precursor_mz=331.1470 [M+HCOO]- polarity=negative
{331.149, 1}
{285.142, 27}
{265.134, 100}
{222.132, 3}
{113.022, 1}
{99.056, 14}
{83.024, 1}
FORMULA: C14H20F2N2O2
PRECURSOR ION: C15H21F2N2O4-
FRAGMENTS: 285.142 C14H19F2N2O2-, 265.134 C14H18FN2O2-, 99.056 C4H7N2O-
RDBE: 5
GROUPS: alcohol; urea; benzene ring; aryl fluoride
SMILES: CC(O)CNC(=O)NC(c1ccc(F)cc1F)C(C)C
INSTRUMENT: Bruker timsTOF Pro 2
COLLISION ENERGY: 20 eV
CCS: 185.3
